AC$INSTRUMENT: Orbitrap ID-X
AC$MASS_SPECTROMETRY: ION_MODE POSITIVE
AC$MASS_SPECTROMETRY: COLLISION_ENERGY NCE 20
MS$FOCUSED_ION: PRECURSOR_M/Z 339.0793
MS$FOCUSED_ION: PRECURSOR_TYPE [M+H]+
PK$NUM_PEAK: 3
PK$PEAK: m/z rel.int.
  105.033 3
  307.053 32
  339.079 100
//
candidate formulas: C13H21Cl2N2O2P (+0.8 ppm), C14H18F3O2PS (+0.9 ppm), C18H14N2O3S (-1.4 ppm), C26H10O (-3.4 ppm); 53 CHNOPSFCl formulas within 5 ppm
formula: C18H14N2O3S
smiles: c1cccc(C(=O)c2sc(NC(=O)OC)nc2-c2ccccc2)c1
